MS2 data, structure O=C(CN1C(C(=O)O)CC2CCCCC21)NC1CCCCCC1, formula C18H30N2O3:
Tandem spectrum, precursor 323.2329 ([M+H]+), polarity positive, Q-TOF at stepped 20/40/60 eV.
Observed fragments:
Intense, >30%: 182.119 [C10H16NO2+]; 277.229 [C17H29N2O+]; 323.234 [C18H31N2O3+]
Moderate, 5-30%: 109.102 [C8H13+]; 136.113 [C9H14N+]
Faint, <5%: 79.055 [C6H7+]; 81.070 [C6H9+]; 88.040 [C3H6NO2+]; 95.086 [C7H11+]; 101.071 [C4H9N2O+]; 154.123 [C9H16NO+]; 181.134 [C10H17N2O+]; 197.166 [C11H21N2O+]
Ion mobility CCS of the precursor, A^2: 184.9
